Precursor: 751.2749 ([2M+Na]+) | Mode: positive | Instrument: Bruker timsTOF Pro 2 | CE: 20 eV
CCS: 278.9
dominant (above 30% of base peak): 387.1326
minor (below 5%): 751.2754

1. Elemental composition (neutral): C21H20N2O4
2. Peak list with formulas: 387.1326 C21H20N2NaO4+
3. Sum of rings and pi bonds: 13
